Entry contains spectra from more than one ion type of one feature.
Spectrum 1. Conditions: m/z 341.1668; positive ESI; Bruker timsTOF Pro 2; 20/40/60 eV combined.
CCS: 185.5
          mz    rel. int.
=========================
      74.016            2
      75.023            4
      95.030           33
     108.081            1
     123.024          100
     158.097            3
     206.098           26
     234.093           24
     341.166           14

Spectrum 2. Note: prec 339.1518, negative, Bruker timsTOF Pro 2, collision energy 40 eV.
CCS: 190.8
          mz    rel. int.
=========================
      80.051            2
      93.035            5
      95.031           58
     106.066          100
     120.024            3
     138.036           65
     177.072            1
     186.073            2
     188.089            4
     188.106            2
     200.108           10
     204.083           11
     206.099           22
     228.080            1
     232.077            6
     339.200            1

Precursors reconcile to 340.1595 from 341.1668 as [M+H]+; 340.1591 from 339.1518 as [M-H]-.
Formula	C20H21FN2O2
Fragments	from the [M+H]+ precursor, 234.093 C13H13FNO2+, 206.098 C12H13FNO+, 123.024 C7H4FO+, 95.030 C6H4F+, 75.023 C6H3+
Smiles	Cc1cccc(NC(=O)C2CCN(C(=O)c3ccc(F)cc3)CC2)c1
Name	1-(4-fluorobenzoyl)-N-(3-methylphenyl)piperidine-4-carboxamide
